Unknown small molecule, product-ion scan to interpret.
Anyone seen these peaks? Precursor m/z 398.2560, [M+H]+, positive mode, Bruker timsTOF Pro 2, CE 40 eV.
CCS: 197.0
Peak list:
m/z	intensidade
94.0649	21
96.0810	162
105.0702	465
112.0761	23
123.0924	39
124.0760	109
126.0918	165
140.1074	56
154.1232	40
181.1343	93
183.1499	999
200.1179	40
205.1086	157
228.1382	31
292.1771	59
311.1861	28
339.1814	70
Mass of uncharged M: 397.2478. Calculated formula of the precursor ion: C22H32N5O2+. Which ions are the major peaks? 183.1499 C10H19N2O+; 126.0918 C7H12NO+; 105.0702 C8H9+. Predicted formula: C22H31N5O2. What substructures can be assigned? amide; tertiary amine; benzene ring; piperidine; pyrazole. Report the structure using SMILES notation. C1CC(C(=O)NC(C)C)CCN1CC(=O)N=c1cc[nH]n1Cc1cccc(C)c1.
